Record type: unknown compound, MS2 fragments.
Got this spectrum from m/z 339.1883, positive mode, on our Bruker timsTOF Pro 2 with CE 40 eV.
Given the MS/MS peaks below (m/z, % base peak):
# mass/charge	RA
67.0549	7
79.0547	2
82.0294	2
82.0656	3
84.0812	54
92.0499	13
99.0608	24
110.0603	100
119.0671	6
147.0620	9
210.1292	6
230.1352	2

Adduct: [M+H]+
Neutral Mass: 338.1806
Precursor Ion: C18H25F2N2O2+
Fragments: 147.0620 C7H9F2O+; 110.0603 C6H8NO+; 99.0608 C6H8F+; 92.0499 C6H6N+; 84.0812 C5H10N+
Diagnostic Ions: 84.0812 = tetrahydropyridinium (piperidine type)
Formula: C18H24F2N2O2
Smiles: Cc1ccnc(OC2CCN(C(=O)C3CCCCC3(F)F)CC2)c1
